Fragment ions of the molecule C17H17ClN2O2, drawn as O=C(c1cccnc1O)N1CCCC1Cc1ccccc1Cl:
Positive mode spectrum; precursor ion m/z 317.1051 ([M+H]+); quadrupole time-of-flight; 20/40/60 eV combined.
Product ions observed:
122.0240; 999 / 317.1059; 480 / 94.0287; 266 / 196.0892; 237 / 125.0155; 237 / 151.0506; 147 / 299.0951; 65 / 179.0626; 55 / 139.0508; 53 / 121.0396; 50 / 144.0936; 41
Ion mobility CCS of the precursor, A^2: 165.0
